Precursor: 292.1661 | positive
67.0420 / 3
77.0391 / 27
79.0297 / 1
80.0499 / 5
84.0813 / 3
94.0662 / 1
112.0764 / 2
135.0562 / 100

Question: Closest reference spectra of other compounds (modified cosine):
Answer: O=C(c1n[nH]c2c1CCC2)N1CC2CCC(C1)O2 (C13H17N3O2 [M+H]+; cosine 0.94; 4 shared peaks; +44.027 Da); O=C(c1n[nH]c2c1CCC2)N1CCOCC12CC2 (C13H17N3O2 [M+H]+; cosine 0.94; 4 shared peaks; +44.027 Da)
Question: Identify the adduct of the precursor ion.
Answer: [M+H]+
Question: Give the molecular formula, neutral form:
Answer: C15H21N3O3
Question: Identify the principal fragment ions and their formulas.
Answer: 135.0562 C7H7N2O+; 84.0813 C5H10N+; 80.0499 C5H6N+; 77.0391 C6H5+
Question: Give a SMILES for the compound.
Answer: CCOC(=O)C1CCN(C(=O)c2n[nH]c3c2CCC3)CC1
Question: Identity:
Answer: ethyl 1-{1H,4H,5H,6H-cyclopenta[c]pyrazole-3-carbonyl}piperidine-4-carboxylate
Question: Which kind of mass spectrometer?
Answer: Bruker timsTOF Pro 2
Question: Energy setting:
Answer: 60 eV
Question: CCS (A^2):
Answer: 169.6
